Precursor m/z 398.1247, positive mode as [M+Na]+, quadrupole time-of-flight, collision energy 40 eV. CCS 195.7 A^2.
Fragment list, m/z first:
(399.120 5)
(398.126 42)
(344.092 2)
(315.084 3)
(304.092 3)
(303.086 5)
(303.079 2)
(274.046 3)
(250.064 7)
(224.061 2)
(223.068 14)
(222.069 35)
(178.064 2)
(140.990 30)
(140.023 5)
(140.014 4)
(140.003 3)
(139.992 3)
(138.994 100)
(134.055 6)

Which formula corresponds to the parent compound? C19H22ClN3O3. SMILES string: Cc1cc(CN(C)C(=O)C2CCCN(C(=O)c3ccc(Cl)cc3)C2)no1.
